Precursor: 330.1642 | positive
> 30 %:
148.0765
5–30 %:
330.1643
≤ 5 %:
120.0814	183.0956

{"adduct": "[M+H]+", "formula": "C18H23N3OS", "fragments": "148.0765 C9H10NO+, 120.0814 C8H10N+", "smiles": "Cc1csc(C2CCCCN2C(=O)CCCc2ccccn2)n1", "instrument": "Bruker timsTOF Pro 2", "collision_energy": "20 eV", "ccs": "178.1"}
